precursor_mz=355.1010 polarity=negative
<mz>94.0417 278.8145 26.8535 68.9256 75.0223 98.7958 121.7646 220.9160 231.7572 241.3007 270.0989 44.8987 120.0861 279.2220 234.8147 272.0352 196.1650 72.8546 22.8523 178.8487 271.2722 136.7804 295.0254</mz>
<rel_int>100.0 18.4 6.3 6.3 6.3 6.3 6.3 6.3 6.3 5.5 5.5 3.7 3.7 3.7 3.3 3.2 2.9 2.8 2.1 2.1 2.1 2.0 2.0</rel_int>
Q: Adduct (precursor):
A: [M-H]-
Q: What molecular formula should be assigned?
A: C18H14F2N4O2
Q: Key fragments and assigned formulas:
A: 75.0223 C6H3-
Q: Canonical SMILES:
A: O=C(Nc1cccc(OC(F)F)c1)c1cccc(Nc2cnccn2)c1
Q: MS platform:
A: Bruker timsTOF Pro 2
Q: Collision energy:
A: 40 eV
Q: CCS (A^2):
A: 190.8
